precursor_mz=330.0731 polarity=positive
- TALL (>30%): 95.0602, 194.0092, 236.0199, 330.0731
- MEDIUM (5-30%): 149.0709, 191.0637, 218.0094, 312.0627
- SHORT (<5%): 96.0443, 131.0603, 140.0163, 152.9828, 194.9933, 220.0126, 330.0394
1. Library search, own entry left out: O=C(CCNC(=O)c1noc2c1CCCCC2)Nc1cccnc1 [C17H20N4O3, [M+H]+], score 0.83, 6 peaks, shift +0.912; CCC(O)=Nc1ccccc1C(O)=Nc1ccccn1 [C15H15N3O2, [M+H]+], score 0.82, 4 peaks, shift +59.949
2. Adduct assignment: [M+H]+
3. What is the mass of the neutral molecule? 329.0657
4. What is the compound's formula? C16H15N3OS2
5. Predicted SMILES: C(CC(=O)Nc1ccccn1)c1sc(C)nc1-c1cccs1
6. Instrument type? Orbitrap ID-X
7. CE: 30% (normalized)
